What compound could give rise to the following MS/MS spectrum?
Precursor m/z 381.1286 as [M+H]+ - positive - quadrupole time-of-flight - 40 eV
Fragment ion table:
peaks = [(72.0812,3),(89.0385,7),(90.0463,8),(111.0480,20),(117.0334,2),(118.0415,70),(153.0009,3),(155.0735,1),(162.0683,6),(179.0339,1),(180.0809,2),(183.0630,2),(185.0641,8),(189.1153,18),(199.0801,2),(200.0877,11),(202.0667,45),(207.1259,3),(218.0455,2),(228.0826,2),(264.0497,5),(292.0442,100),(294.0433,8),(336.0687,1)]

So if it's [M+H]+, the molecule itself is 381.1286 - 1.0073 = 380.1213 Da.
Taking C18H21FN2O4S from the 145 candidates at 10 ppm (+1.9 ppm error, RDBE 9).
What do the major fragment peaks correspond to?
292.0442 C14H11FNO3S+, loss of C4H11NO
264.0497 C13H11FNO2S+, loss of C5H11NO2
189.1153 C12H15NO+, loss of C6H7FNO3S
118.0415 C8H6O+, loss of C10H16FN2O3S
90.0463 C7H6+, loss of C11H16FN2O4S
89.0385 C7H5+, loss of C11H17FN2O4S
Answer: C18H21FN2O4S, CCN(CCO)C(=O)c1cc(S(=O)(=O)Nc2ccc(F)cc2)ccc1C
